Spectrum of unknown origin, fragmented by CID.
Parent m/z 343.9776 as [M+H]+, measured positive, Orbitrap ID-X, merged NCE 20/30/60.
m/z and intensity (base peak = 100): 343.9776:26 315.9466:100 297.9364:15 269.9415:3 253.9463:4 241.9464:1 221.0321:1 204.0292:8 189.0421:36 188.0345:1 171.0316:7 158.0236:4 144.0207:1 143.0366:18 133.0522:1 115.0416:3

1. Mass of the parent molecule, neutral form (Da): 342.9705
2. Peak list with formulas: 315.9466 C10H7INO3+, 297.9364 C10H5INO2+, 269.9415 C9H5INO+, 253.9463 C9H5IN+, 189.0421 C10H7NO3+, 171.0316 C10H5NO2+, 158.0236 C9H4NO2+, 143.0366 C9H5NO+
3. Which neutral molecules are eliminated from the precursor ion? C2H4 (ethylene) to 315.9466, C2H6O (ethanol) to 297.9364, C3H6O2 (C3H6O2 (methyl acetate or propionic acid)) to 269.9415
4. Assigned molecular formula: C12H10INO3
5. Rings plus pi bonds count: 8
6. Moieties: ester; benzene ring; pyridine
7. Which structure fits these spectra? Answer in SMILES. CCOC(=O)c1c[nH]c2c(I)cccc2c1=O
